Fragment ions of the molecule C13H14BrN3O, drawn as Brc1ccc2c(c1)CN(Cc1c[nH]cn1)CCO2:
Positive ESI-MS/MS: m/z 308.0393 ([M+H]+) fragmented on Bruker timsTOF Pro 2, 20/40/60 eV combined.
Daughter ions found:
ions <- data.frame(Mz = c(81.0452, 132.0574, 149.0839, 184.9602, 228.0022, 308.0397),
  rel = c(81, 5, 5, 3, 100, 34))
Ion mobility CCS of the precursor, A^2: 161.1
